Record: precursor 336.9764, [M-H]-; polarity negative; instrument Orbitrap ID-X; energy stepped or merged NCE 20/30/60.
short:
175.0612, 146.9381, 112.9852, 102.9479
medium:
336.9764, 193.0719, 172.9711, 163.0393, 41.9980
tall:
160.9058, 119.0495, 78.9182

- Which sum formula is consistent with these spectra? C12H11BrN4OS
- Note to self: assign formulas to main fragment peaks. 160.9058 C4H2BrS-, 78.9182 Br-, 41.9980 CNO-
- Which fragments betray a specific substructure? 78.9182 = bromide; 41.9980 = cyanate
- Can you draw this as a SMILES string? O=C(NC1CN(c2cnccn2)C1)c1cc(Br)cs1
